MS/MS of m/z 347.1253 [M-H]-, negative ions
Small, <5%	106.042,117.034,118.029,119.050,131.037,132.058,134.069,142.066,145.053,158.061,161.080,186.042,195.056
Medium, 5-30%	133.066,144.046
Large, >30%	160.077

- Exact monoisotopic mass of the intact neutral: 348.1335
- Candidate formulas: C10H26ClFN6S2 (-2.1 ppm), C18H16N6O2 (-2.6 ppm), C10H23ClF2N6OS (+4.3 ppm), C18H21FN2O2S (+5.2 ppm), C15H22F6S (-5.9 ppm); 85 CHNOPSFCl formulas within 10 ppm
- Based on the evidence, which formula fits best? C18H16N6O2
- Give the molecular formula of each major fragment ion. 160.077 C10H10NO-; 144.046 C9H6NO-; 133.066 C9H9O-
- SMILES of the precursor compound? c1c(NC(=O)N(C)Cc2cc3ccccc3o2)cnn1-c1ncccn1
- Which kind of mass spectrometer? Bruker timsTOF Pro 2
- Energy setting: 40 eV
- CCS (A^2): 193.7
